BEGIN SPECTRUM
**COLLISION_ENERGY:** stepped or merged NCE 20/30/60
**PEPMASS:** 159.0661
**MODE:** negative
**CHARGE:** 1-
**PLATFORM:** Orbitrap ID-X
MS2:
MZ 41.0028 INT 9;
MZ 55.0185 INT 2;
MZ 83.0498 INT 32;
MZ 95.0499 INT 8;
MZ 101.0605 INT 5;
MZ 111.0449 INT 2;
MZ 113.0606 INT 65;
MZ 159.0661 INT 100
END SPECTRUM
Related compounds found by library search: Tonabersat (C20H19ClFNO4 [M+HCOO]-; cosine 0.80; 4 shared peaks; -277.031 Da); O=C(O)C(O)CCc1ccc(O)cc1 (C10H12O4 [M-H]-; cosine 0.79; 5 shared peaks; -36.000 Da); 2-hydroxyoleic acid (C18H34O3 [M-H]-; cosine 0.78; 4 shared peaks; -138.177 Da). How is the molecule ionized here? [M-H]-. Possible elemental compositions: C7H12O4 (-1.1 ppm). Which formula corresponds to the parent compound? C7H12O4. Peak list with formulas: 113.0606 C6H9O2-, 101.0605 C5H9O2-, 95.0499 C6H7O-, 83.0498 C5H7O-, 41.0028 C2HO-. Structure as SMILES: CC(O)(C(=O)O)C1CCOC1.
